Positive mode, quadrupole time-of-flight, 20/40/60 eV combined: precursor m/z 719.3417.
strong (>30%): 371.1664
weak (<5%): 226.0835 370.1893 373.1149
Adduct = [2M+Na]+
Neutral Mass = 348.1762
Formula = C18H22F2N4O
